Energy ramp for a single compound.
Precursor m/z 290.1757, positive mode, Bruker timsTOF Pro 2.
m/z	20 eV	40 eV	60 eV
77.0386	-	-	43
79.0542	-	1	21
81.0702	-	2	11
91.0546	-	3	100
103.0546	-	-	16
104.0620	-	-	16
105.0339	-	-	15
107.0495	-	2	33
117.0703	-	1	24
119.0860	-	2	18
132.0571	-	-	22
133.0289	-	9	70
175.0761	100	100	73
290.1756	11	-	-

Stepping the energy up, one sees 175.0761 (C11H11O2+) lose its lead to 91.0546 (C7H7+).
{"adduct": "[M+H]+", "fragments": "175.0761 C11H11O2+; 133.0289 C8H5O2+; 132.0571 C9H8O+; 119.0860 C9H11+; 117.0703 C9H9+; 107.0495 C7H7O+; 105.0339 C7H5O+; 104.0620 C8H8+", "formula": "C17H23NO3", "smiles": "CC1(C)Cc2cc(C(=O)NC3CCC(CO)C3)ccc2O1"}
